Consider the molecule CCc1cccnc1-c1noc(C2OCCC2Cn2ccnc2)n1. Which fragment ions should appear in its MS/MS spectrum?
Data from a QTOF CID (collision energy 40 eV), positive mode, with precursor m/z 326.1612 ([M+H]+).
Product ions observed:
160.087 100 C9H10N3+
106.066 60 C7H8N+
131.061 57 C8H7N2+
133.077 56 C8H9N2+
148.088 50 C8H10N3+
83.049 24 C5H7O+
151.087 24 C8H11N2O+
97.040 18 C4H5N2O+
81.045 9 C4H5N2+
293.142 5 C17H17N4O+
121.077 4 C7H9N2+
178.099 4 C9H12N3O+
104.049 4 C7H6N+
92.049 4 C6H6N+
78.034 3 C5H4N+
128.071 3
CCS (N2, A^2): 171.1
